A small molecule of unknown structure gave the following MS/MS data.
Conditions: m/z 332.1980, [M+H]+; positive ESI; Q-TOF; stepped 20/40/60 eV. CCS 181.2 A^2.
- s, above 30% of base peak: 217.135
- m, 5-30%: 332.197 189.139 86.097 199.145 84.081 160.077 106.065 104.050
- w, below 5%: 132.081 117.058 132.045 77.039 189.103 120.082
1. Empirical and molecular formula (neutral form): C18H25N3O3
2. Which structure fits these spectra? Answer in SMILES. CCN(CC(=O)N1CCOCC1)C1CCN(c2ccccc2)C1=O
